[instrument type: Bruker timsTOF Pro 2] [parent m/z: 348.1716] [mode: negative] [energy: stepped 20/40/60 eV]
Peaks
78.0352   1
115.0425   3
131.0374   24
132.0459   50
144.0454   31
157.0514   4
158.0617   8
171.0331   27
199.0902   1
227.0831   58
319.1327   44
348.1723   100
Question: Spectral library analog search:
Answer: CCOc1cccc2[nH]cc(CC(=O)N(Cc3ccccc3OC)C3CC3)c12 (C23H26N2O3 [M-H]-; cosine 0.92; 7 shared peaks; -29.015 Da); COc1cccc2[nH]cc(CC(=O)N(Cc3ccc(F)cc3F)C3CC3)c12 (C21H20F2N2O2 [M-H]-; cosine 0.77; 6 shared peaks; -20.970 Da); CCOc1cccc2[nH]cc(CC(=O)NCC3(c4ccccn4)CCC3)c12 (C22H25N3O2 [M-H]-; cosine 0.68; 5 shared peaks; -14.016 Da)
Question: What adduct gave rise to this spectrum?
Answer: [M-H]-
Question: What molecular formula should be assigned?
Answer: C21H23N3O2
Question: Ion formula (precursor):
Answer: C21H22N3O2-
Question: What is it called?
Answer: N-cyclopropyl-2-(4-ethoxy-1H-indol-3-yl)-N-[(pyridin-3-yl)methyl]acetamide
Question: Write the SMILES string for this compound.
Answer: CCOc1cccc2[nH]cc(CC(=O)N(Cc3cccnc3)C3CC3)c12
